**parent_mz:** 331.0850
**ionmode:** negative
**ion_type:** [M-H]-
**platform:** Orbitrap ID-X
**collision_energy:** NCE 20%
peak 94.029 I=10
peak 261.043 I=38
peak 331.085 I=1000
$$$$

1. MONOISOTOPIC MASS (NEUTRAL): 332.0928
2. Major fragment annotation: 261.043 C13H10ClN2O2-
3. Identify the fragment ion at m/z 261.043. C13H10ClN2O2-
4. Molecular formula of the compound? C17H17ClN2O3
5. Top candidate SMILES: Cc1ccc(Cl)cc1NC(=O)c1ccnc(OC2CCOC2)c1
